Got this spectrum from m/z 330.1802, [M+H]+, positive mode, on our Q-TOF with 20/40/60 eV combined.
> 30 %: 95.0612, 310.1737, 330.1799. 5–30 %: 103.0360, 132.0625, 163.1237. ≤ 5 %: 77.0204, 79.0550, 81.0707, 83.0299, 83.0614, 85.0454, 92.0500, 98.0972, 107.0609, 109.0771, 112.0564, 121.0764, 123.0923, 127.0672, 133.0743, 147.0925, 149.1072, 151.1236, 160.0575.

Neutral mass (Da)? 329.1715
What's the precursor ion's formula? C16H23F3N3O+
Which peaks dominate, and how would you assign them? 310.1737 C16H22F2N3O+; 132.0625 C6H8F2N+; 103.0360 C5H5F2+
Identify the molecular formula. C16H22F3N3O
SMILES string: Cn1cc(C2CN(C(=O)CC3(C(F)(F)F)CC3)CC2(C)C)cn1
State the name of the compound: 1-[3,3-dimethyl-4-(1-methyl-1H-pyrazol-4-yl)pyrrolidin-1-yl]-2-[1-(trifluoromethyl)cyclopropyl]ethan-1-one
